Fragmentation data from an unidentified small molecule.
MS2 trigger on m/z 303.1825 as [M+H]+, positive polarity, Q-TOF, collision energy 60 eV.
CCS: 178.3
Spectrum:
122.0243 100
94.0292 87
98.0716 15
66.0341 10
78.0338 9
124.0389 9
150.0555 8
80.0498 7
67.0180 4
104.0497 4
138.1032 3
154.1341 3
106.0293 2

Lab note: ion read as [M+H]+, so M = 303.1825 - 1.0073 = 302.1752 Da.
Taking C16H22N4O2 from the 17 candidates at 10 ppm (+3.1 ppm error, RDBE 8).
Reading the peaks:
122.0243 C6H4NO2+, loss of C10H19N3
98.0716 C4H8N3+, loss of C12H15NO2
94.0292 C5H4NO+, loss of C11H19N3O
78.0338 C5H4N+, loss of C11H19N3O2
66.0341 C4H4N+, loss of C12H19N3O2
Proposed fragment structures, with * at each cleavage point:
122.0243 *Oc1ncccc1C(*)=O
98.0716 *Nc1cc(*)nn1C
94.0292 *Oc1ncccc1*
78.0338 *c1cccnc1*
This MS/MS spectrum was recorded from CCOc1ncccc1C(=O)Nc1cc(C(C)(C)C)nn1C, which has the formula C16H22N4O2.
